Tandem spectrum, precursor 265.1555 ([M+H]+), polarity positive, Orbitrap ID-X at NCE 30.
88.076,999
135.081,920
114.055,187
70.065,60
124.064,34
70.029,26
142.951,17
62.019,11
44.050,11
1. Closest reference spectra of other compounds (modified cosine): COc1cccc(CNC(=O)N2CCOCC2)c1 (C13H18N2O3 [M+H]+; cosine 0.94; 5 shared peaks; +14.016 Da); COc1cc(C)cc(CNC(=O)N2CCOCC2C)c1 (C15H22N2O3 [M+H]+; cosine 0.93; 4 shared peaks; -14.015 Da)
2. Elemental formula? C14H20N2O3
3. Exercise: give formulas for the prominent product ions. 135.081 C9H11O+, 124.064 C6H8N2O+, 114.055 C5H8NO2+, 88.076 C4H10NO+, 70.065 C4H8N+
4. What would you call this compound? N-[(3-methoxy-5-methylphenyl)methyl]morpholine-4-carboxamide
5. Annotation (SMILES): COc1cc(C)cc(CNC(=O)N2CCOCC2)c1
